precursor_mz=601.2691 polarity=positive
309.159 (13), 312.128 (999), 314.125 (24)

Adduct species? [2M+Na]+
Neutral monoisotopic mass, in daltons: 289.1402
Elemental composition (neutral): C13H18F3N3O
Total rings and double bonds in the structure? 5
Instrument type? Bruker timsTOF Pro 2
Which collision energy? 40 eV
Collision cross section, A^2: 244.3
